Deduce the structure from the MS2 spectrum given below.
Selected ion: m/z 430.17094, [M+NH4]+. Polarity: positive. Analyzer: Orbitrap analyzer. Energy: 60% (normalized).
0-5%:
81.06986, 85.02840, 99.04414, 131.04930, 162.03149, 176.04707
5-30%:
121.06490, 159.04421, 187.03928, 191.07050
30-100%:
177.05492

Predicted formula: C19H24O10
Anyone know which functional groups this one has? ester, alcohol, methoxy, glycoside, benzene ring, furan
Annotation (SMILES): c12ccoc1c(OC)c(OC1OC(CO)C(O)C(O)C1O)c(CCC(=O)OC)c2
Identify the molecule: Cnidioside B methyl ester
